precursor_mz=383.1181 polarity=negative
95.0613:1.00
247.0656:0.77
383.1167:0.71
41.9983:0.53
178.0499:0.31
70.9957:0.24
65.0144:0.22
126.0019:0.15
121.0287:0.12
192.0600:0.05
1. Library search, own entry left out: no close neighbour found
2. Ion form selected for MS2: [M-H]-
3. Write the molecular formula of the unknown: C19H20N4O3S
4. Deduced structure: c1sc(-n2nc(C)cc2C)nc1CCNC(=O)c1ccc(C(=O)OC)cc1
5. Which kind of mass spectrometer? Orbitrap ID-X, MSn scans merged into one pseudo-MS2
6. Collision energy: NCE 20/30/40/60 merged
